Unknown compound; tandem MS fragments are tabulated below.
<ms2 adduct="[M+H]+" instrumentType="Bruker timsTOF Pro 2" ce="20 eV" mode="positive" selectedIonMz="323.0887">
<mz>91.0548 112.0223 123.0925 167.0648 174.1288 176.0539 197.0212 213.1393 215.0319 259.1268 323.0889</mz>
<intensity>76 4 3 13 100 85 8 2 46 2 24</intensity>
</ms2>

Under [M+H]+, neutral M equals 323.0887 - 1.0073 = 322.0814 Da.
A 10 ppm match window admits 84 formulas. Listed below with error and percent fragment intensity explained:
C8H15F4N4O3P -1.1 ppm, 75%
C9H17F3N2O5S +1.2 ppm, 71%
C15H18N2O2S2 +1.4 ppm, 100%
C12H19FN2O3S2 -2.1 ppm, 75%
C11H14F3N4O2P +2.4 ppm, 98%
C15H18N2O2S2 was retained as the molecular formula: +1.4 ppm, RDBE 8, best fragment agreement.
Proposed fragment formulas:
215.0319 C8H11N2OS2+, loss of C7H8O
197.0212 C8H9N2S2+, loss of C7H10O2
176.0539 C10H10NS+, loss of C5H9NO2S
167.0648 C8H11N2S+, loss of C7H8O2S
112.0223 C5H6NS+, loss of C10H13NO2S
91.0548 C7H7+, loss of C8H12N2O2S2; benzyl/tropylium
Product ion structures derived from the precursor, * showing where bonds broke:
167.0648 *N1CCCCC1c1nccs1
112.0223 *CC(*)c1nccs1
91.0548 *Cc1ccccc1
What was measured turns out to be O=S(=O)(Cc1ccccc1)N1CCCCC1c1nccs1, i.e. C15H18N2O2S2.
